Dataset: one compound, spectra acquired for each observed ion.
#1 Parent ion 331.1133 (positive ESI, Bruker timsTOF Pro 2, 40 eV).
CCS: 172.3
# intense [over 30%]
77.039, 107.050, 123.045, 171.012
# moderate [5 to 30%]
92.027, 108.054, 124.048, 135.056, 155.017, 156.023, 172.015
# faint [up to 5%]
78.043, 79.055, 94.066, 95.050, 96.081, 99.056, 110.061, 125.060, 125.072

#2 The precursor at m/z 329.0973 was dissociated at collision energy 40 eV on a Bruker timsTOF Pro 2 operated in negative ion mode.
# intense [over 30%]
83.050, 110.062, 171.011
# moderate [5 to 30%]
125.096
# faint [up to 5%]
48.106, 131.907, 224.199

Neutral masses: 330.1060 from 331.1133 as [M+H]+; 330.1046 from 329.0973 as [M-H]-.
Formula	C14H19FN2O4S
Fragments	from the [M+H]+ precursor, 77.039 C3H6FO+
Smiles	COc1ccc(S(=O)(=O)N2CC(NC(=O)C(C)(C)F)C2)cc1
